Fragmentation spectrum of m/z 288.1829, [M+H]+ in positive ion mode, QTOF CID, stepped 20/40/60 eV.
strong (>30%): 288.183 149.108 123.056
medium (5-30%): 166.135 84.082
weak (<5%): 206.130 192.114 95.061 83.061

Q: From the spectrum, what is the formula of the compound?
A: C15H21N5O
Q: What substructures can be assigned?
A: amide; piperidine; pyrazole
Q: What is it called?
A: 1-(4,5-dimethyl-1H-pyrazole-3-carbonyl)-2-(1-methyl-1H-pyrazol-5-yl)piperidine
Q: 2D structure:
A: c1(C)[nH]nc(C(=O)N2CCCCC2c2ccnn2C)c1C
